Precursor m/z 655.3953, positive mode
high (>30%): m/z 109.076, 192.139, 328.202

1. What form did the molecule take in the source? [2M+H]+
2. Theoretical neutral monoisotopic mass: 327.1947
3. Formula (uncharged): C19H25N3O2
4. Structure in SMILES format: COc1cccc(C2CCN(C(=O)Cc3c(C)n[nH]c3C)CC2)c1
5. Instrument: Bruker timsTOF Pro 2
6. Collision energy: 60 eV
7. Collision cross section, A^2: 273.3
